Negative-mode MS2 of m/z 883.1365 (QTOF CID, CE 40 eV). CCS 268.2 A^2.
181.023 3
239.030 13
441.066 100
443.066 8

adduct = [2M-H]-
neutral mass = 442.0723
formula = C18H14F4N4O3S
smiles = Cc1c(S(=O)(=O)NCC(=O)Nc2ccc(F)c(F)c2F)cnn1-c1ccc(F)cc1
name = 2-[1-(4-fluorophenyl)-5-methyl-1H-pyrazole-4-sulfonamido]-N-(2,3,4-trifluorophenyl)acetamide
